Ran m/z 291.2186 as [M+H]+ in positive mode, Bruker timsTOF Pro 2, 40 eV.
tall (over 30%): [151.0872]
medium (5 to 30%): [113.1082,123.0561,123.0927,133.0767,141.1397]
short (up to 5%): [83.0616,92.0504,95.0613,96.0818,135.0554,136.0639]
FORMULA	C16H26N4O
SMILES	Cc1n[nH]c(C(C)C)c1C(=O)N1CCC(N2CCCC2)C1
NAME	1'-[3-methyl-5-(propan-2-yl)-1H-pyrazole-4-carbonyl]-1,3'-bipyrrolidine
